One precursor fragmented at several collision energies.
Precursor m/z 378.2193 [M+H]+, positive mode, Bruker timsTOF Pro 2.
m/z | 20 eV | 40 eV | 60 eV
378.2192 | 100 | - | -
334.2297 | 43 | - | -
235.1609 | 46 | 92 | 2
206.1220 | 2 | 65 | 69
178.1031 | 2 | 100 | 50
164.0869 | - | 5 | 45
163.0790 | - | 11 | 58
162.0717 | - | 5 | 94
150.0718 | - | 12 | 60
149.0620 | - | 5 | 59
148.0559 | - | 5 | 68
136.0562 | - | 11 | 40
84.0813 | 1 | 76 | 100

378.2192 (C20H29FN3O3+) rules the low-energy spectrum, and 84.0813 (C5H10N+) rules the high-energy one.
Empirical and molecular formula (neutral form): C20H28FN3O3
Structure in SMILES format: CCN1CCN(c2ccc(F)cc2C(C)NC(=O)C2(C(=O)O)CCC2)CC1
